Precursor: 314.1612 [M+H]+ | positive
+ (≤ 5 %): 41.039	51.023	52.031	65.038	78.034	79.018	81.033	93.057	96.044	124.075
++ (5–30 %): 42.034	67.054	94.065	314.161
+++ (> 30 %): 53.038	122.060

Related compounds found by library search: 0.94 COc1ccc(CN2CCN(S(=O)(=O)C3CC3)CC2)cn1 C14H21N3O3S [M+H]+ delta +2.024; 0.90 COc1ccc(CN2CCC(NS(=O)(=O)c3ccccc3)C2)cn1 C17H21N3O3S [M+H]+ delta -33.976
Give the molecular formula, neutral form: C16H19N5O2
Predicted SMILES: COc1ccc(CN2CCC(NC(=O)c3cnccn3)C2)cn1
Compound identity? N-{1-[(6-METHOXYPYRIDIN-3-YL)METHYL]PYRROLIDIN-3-YL}PYRAZINE-2-CARBOXAMIDE
Which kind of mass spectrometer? Orbitrap ID-X, MSn scans merged into one pseudo-MS2
Collision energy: NCE 20/30/40/60 merged
